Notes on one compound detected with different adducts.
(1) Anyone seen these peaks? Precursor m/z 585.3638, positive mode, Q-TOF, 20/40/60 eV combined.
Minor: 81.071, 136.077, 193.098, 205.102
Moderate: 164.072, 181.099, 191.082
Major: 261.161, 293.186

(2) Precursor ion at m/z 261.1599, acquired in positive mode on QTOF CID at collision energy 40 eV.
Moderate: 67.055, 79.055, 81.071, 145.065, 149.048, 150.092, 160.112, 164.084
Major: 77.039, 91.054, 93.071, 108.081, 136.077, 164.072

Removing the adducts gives 292.1783 from 585.3638 as [2M+H]+, 292.1788 from 261.1599 as [M+H-CH3OH]+.
FORMULA	C16H24N2O3
FRAGMENTS	from the [M+H-CH3OH]+ precursor, 164.072 C9H10NO2+, 136.077 C8H10NO+, 108.081 C7H10N+, 93.071 C7H9+, 77.039 C6H5+
SMILES	C(C)(CNC(=O)c1cc(O)nc(C(C)C)c1)(OC)C1CC1
